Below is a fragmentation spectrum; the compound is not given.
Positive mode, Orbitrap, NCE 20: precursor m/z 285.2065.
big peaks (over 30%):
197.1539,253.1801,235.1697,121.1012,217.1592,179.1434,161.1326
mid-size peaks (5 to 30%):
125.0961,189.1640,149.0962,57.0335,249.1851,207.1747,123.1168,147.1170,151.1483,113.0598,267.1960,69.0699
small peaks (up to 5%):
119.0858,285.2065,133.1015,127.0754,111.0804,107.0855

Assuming [M+H]+, what neutral mass results? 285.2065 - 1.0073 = 284.1992 Da.
The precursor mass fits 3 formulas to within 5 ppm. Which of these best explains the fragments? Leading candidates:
C16H28O4 +1.6 ppm, 63%
C7H22F2N10 -1.7 ppm, 19%
C17H24N4 -3.1 ppm, 27%
With C16H28O4, the peak at m/z 197.1539 becomes C12H21O2+; with C17H24N4 it stays unassigned.
Formula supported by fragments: C16H28O4, +1.6 ppm, RDBE 3.
Sub-formulas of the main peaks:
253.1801 C15H25O3+, loss of CH4O
235.1697 C15H23O2+, loss of CH6O2
217.1592 C15H21O+, loss of CH8O3
197.1539 C12H21O2+, loss of C4H8O2
189.1640 C14H21+, loss of C2H8O4
179.1434 C12H19O+, loss of C4H10O3
161.1326 C12H17+, loss of C4H12O4
125.0961 C8H13O+, loss of C8H16O3
121.1012 C9H13+, loss of C7H16O4
Pieces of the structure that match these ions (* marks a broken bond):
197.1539 *C1CCC2OC1(*)OC2CCCCCC
ID: CCCCCCC1OC23OC1CCC2CCC(O)C3O  FORMULA: C16H28O4
